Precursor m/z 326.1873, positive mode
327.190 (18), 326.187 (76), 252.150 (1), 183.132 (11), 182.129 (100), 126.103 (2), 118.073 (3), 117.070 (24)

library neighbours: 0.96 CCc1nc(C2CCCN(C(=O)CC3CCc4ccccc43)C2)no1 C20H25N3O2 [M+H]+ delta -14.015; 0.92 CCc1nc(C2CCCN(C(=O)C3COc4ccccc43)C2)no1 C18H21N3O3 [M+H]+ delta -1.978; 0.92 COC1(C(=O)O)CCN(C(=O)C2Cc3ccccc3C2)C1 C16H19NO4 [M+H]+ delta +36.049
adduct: [M+H]+
neutral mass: 325.1790
formula: C19H23N3O2
rdbe: 10
smiles: CCc1nc(C2CCCN(C(=O)C3CCc4ccccc43)C2)no1
instrument: Bruker timsTOF Pro 2
collision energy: 20 eV
ccs: 176.4
